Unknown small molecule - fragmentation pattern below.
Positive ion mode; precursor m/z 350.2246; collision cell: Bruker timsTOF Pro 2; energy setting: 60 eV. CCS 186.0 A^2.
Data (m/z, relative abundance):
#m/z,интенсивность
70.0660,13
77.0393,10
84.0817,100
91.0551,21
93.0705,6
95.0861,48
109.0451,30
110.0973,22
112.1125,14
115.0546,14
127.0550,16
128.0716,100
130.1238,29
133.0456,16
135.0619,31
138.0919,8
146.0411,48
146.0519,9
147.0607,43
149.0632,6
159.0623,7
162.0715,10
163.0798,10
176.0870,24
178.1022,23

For [M+H]+ the neutral molecule weighs 350.2246 - 1.0073 = 349.2173.
10 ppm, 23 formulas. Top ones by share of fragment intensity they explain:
C19H28FN3O2 +2.2 ppm, 100%
C14H31N5O3S +7.3 ppm, 83%
C15H24FN9 +9.9 ppm, 80%
Second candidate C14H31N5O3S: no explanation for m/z 133.0456. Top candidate C19H28FN3O2: C9H6F+.
The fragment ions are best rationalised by C19H28FN3O2 (delta +2.2 ppm, RDBE 7).
Identify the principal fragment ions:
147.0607 C10H8F+, loss of C9H21N3O2
146.0411 C9H5FN+, loss of C10H24N2O2
135.0619 C9H8F+, loss of C10H21N3O2
128.0716 C6H10NO2+, loss of C13H19FN2
109.0451 C7H6F+, loss of C12H23N3O2; fluorobenzyl
95.0861 C7H11+, loss of C12H18FN3O2
84.0817 C5H10N+, loss of C14H19FN2O2; tetrahydropyridinium (piperidine type)
Interpreted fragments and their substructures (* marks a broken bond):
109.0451 *C(*)c1ccc(F)cc1
The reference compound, N1(C)CCC(NC(=O)N2CCCCC2CCO)C1c1ccc(F)cc1, has the formula C19H28FN3O2.
